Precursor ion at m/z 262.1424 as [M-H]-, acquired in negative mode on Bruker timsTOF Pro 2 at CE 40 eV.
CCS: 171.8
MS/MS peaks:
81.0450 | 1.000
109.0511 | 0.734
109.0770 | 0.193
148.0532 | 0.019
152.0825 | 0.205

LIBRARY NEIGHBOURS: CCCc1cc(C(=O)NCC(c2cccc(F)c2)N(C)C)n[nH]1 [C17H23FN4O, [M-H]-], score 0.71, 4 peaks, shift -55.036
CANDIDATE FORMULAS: C11H17N7O (+0.8 ppm), C11H25N3S2 (+2.6 ppm), C9H22N5O2P (-5.5 ppm), C6H17F4N7 (+5.8 ppm), C10H21N3O5 (+5.9 ppm); 12 CHNOPSFCl formulas within 10 ppm
FORMULA: C11H17N7O
FRAGMENTS: 152.0825 C7H10N3O-; 109.0770 C6H9N2-; 109.0511 C4H5N4-
NAME: 1-(propan-2-yl)-N-[2-(1H-1,2,3,4-tetrazol-5-yl)propan-2-yl]-1H-pyrazole-3-carboxamide
SMILES: CC(C)n1ccc(C(=O)NC(C)(C)c2nnn[nH]2)n1
